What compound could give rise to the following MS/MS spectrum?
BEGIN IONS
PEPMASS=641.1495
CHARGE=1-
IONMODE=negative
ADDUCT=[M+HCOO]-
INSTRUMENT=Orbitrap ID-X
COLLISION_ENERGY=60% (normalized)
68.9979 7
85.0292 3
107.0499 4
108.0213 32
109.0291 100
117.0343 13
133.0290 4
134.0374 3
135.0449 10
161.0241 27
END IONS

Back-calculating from [M+HCOO]-, 641.1495 - 44.9982 yields a neutral mass of 596.1513 Da.
Within 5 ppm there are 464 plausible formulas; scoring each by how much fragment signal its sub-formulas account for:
C20H30Cl2N8O9 0.0 ppm, 100%
C29H31F3O6S2 -0.2 ppm, 100%
C30H28O13 -2.8 ppm, 100%
Tied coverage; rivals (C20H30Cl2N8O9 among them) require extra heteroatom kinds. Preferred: C30H28O13, -2.8 ppm, RDBE 17.
Fragment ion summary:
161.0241 C9H5O3-, loss of C22H24O12
135.0449 C8H7O2-, loss of C23H22O13
133.0290 C8H5O2-, loss of C23H24O13
117.0343 C8H5O-, loss of C23H24O14
109.0291 C6H5O2-, loss of C25H24O13
108.0213 C6H4O2-, loss of C25H25O13
107.0499 C7H7O-, loss of C24H22O14
68.9979 C3HO2-, loss of C28H28O13
Class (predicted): Saccharolipids
Conclusion: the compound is C(=CC(=O)OC1C(O)C(COC(=O)C=CC2(O)C=CC(=O)C=C2)OC(Oc2ccc(O)cc2)C1O)C1(O)C=CC(=O)C=C1, formula C30H28O13.
